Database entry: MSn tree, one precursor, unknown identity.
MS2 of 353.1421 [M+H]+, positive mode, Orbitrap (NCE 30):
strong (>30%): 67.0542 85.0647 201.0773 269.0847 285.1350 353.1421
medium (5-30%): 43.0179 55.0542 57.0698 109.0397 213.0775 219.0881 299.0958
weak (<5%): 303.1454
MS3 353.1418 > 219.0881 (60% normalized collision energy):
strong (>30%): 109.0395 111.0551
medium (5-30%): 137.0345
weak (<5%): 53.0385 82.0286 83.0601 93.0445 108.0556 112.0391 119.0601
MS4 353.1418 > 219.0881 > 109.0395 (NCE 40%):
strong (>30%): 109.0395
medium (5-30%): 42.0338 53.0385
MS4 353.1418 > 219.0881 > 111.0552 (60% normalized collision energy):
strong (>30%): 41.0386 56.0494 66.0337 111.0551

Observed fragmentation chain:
C16H19F2N4O3+ -(C6H8F2O)-> C10H11N4O2+ -(C5H6N2O)-> C5H5N2O+
C16H19F2N4O3+ -(C6H8F2O)-> C10H11N4O2+ -(C5H4N2O)-> C5H7N2O+
formula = C16H18F2N4O3
smiles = Cc1c(C(=O)Nc2ccc(OC(F)F)nc2)cnn1C1CCOCC1
